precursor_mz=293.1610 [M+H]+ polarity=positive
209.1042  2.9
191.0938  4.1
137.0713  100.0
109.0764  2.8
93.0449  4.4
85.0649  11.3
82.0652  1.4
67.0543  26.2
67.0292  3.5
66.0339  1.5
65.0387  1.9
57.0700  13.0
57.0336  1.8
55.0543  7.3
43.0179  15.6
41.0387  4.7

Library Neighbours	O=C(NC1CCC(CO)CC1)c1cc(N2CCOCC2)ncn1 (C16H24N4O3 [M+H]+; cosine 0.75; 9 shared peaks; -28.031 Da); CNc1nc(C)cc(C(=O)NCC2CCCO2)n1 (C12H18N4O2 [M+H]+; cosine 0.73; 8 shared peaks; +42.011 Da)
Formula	C14H20N4O3
Precursor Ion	C14H21N4O3+
Fragments	85.0649 C5H9O+; 67.0543 C5H7+; 57.0700 C4H9+; 55.0543 C4H7+; 43.0179 C2H3O+; 41.0387 C3H5+
Smiles	C1(CNC(=O)c2cc(N3CCOCC3)ncn2)CCCO1
Instrument	Orbitrap ID-X
Collision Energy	60% (normalized)
